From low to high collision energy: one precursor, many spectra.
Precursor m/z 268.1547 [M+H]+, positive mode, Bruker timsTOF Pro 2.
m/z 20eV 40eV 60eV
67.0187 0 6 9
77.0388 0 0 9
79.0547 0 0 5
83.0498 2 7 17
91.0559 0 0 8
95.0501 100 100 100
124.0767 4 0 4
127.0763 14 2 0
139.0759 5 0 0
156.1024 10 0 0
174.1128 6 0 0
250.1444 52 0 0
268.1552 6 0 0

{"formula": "C14H21NO4", "smiles": "O=C(C=C1CCC1)NCC(C(=O)O)C1CCOCC1"}
